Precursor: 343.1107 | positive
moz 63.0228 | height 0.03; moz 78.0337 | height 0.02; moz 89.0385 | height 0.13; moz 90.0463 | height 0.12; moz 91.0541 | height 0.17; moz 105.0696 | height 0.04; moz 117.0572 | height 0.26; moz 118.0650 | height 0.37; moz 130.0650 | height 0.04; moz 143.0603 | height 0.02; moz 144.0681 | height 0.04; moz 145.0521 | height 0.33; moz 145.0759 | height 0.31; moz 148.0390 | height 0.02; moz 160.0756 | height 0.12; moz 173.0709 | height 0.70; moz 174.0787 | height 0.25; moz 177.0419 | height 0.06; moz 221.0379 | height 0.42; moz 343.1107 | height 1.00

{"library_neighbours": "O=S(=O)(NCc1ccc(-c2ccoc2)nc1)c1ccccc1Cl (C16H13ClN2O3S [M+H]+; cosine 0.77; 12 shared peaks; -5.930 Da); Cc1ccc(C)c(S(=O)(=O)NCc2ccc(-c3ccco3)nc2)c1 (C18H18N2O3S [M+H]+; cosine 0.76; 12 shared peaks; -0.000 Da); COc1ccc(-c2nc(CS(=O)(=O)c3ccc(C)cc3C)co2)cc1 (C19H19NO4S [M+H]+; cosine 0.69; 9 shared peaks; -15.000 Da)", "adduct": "[M+H]+", "formula": "C18H18N2O3S", "diagnostic_ions": "91.0541 = benzyl/tropylium", "smiles": "Cc1cccc(CS(=O)(=O)NCc2ccc(-c3ccco3)nc2)c1", "instrument": "Orbitrap ID-X, MSn scans merged into one pseudo-MS2", "collision_energy": "merged NCE 20/40/45/60"}
